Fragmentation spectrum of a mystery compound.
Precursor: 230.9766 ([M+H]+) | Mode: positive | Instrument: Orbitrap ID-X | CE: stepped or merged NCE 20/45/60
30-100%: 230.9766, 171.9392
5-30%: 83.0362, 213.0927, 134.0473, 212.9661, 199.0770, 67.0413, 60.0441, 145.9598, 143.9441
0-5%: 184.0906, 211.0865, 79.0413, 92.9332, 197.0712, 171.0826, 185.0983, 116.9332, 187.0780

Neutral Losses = H2O (water) to 212.9661
Formula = C7H7BrN2O2
Smiles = O=C1NCC(O)n2cc(Br)cc21
Name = Mukanadin C
Reported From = Agelas nakamurai
